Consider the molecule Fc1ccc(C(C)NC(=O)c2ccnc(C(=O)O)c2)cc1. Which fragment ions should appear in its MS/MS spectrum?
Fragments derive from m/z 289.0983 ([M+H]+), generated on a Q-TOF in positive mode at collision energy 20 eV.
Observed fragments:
DOMINANT (> 30 %): m/z 243.093
INTERMEDIATE (5–30 %): m/z 271.088, 289.099, 105.070, 123.061, 200.051, 261.105
MINOR (≤ 5 %): m/z 200.088
CCS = 173.8
